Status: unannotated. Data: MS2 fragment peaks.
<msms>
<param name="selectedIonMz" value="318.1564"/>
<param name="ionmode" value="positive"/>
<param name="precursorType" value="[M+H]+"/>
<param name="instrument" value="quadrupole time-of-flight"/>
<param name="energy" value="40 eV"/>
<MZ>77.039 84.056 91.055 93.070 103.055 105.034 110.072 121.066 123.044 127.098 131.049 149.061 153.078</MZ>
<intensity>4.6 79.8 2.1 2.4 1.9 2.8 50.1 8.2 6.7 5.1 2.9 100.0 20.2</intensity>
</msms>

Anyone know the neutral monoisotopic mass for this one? 317.1488. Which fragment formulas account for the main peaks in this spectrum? 149.061 C9H9O2+, 110.072 C5H8N3+, 84.056 C3H6N3+. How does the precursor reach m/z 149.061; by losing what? C6H11N5O. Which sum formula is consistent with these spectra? C15H19N5O3. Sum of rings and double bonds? 9. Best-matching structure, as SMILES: CC(NC(=O)NCc1ccc2c(c1)OCCO2)c1nncn1C. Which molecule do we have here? 1-[(2,3-dihydro-1,4-benzodioxin-6-yl)methyl]-3-[1-(4-methyl-4H-1,2,4-triazol-3-yl)ethyl]urea.
